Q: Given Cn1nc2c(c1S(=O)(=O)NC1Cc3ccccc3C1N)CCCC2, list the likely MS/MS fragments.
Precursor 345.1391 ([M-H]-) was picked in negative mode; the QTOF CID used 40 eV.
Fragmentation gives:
              mz    intensity [%]
          77.966                3
          79.982                5
         135.092               11
         145.077                5
         199.055                4
         211.054                5
         214.066              100
         345.140               28
Collision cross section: 180.9
